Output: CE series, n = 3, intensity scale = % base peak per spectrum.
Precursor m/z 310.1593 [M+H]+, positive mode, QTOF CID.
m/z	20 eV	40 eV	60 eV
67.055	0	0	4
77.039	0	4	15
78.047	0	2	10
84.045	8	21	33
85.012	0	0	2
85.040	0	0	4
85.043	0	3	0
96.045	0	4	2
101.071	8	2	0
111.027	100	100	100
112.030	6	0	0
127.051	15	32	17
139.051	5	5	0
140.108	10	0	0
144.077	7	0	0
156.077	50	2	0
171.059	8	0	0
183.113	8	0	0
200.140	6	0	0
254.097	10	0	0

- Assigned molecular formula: C15H23N3O2S
- Structure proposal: Cc1ccc(CNC(=O)NC2CC(=O)N(C(C)(C)C)C2)s1
